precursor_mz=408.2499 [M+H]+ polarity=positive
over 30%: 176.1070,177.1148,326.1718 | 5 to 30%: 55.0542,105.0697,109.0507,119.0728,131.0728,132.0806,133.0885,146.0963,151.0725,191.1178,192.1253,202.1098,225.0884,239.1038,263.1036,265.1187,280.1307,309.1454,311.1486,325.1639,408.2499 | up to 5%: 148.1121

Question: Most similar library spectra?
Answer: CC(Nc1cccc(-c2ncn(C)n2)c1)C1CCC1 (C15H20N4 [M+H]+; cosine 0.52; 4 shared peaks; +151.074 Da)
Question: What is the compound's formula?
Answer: C22H29N7O
Question: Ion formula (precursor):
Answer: C22H30N7O+
Question: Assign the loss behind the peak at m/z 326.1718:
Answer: C6H10
Question: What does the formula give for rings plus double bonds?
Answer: 12
Question: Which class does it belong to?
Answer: Organoheterocyclic compounds > Oxazinanes > Morpholines
Question: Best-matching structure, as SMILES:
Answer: c1(C)cc(N2CCOCC2)ccc1Nc1nc(NC2CCCCC2)c2[nH]cnc2n1
Question: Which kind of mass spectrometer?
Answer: Orbitrap ID-X
Question: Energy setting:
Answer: 60% (normalized)
